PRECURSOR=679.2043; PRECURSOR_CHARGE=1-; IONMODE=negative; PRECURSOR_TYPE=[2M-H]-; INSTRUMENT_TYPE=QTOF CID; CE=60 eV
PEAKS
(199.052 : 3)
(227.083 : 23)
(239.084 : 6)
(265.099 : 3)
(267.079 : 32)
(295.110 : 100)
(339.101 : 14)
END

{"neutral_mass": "340.1059", "formula": "C18H16N2O5", "fragments": "295.110 C17H15N2O3-; 267.079 C15H11N2O3-; 227.083 C13H11N2O2-", "smiles": "c1cc2c(cc1-c1cccc(NC(=O)C3CC3C(=O)O)n1)OCCO2"}
